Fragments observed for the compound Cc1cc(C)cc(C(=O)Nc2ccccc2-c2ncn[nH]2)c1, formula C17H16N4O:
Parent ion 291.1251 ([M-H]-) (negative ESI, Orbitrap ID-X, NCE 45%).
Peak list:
- LARGE: 291.1251 [C17H15N4O-]; 273.1144 [C17H13N4-]; 246.1035; 185.0468 [C9H5N4O-]; 142.0410 [C8H4N3-]
- MEDIUM: 272.1066; 245.0958; 157.0406; 117.0458
- SMALL: 158.0598 [C8H6N4-]; 115.0302; 41.0143
